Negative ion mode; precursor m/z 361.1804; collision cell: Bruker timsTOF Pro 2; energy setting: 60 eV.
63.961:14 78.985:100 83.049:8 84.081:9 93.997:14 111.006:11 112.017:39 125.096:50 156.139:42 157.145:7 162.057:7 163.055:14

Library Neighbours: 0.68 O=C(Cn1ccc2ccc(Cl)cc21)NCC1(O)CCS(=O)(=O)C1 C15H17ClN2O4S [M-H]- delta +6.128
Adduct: [M-H]-
Formula: C16H30N2O5S
Smiles: CC(C)CC(C)(CC(=O)O)C(=O)N(C)C1CCN(S(C)(=O)=O)CC1
